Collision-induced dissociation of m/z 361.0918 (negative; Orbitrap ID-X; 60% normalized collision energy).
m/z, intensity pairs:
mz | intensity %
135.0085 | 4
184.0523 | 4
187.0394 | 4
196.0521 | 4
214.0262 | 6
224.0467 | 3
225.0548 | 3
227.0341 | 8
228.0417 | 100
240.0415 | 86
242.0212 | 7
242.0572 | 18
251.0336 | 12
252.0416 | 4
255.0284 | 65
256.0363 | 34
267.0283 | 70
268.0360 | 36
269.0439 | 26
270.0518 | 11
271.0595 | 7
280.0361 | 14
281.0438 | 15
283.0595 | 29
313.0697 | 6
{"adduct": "[M-H]-", "neutral_mass": "362.1002", "precursor_ion": "C18H17O8-", "fragments": "283.0595 C16H11O5-; 269.0439 C15H9O5-; 268.0360 C15H8O5-; 267.0283 C15H7O5-; 256.0363 C14H8O5-; 255.0284 C14H7O5-; 240.0415 C14H8O4-; 228.0417 C13H8O4-", "formula": "C18H18O8", "rdbe": "10", "class": "Benzopyrans / 1-benzopyrans", "np_class": "Polyketides / Xanthones / Methyl xanthones", "groups": "phenol; alcohol; methoxy; benzene ring", "smiles": "COc1cc(O)c(C(CO)C(O)CO)c2oc3cccc(O)c3c(=O)c12", "name": "Secosterigmatocystin"}
